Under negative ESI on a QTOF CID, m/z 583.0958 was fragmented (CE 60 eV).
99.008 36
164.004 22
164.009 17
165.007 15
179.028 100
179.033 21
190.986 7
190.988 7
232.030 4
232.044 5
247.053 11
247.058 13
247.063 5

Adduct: [2M-H]-
Formula: C13H12N2O4S
Precursor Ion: C26H23N4O8S2-
Smiles: COc1ccc2nc(N3CC(C(=O)O)CC3=O)sc2c1
